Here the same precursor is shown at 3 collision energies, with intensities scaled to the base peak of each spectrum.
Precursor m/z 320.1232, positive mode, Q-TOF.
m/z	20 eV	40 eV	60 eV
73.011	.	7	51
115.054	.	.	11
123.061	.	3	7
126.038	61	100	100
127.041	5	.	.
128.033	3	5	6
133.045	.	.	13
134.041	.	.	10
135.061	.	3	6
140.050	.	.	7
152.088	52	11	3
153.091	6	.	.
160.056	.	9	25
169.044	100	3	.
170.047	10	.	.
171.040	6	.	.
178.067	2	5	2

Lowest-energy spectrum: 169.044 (C7H9N2OS+) on top. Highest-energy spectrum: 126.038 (C6H8NS+) on top.
Adduct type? [M+H]+. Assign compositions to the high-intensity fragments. 169.044 C7H9N2OS+, 160.056 C10H7FN+, 152.088 C9H11FN+, 134.041 C8H5FN+, 133.045 C9H6F+, 126.038 C6H8NS+, 115.054 C9H7+. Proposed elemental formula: C16H18FN3OS. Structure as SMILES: Cc1cnc(C(C)NC(=O)N2CCc3ccc(F)cc3C2)s1.
